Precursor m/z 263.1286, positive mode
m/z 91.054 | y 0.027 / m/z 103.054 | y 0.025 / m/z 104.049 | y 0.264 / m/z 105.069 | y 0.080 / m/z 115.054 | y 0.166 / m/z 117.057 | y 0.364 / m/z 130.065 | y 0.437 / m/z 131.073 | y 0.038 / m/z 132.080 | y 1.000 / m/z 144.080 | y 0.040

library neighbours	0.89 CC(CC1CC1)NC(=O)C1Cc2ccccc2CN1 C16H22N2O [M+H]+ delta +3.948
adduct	[M+H]+
formula	C16H14N4
fragments	144.080 C10H10N+; 132.080 C9H10N+; 131.073 C9H9N+; 130.065 C9H8N+; 117.057 C8H7N+; 115.054 C9H7+; 104.049 C7H6N+
rdbe	12
smiles	N#Cc1cccc(N2CCC=C(c3ccncc3)C2)n1
instrument	Orbitrap ID-X
collision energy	NCE 60
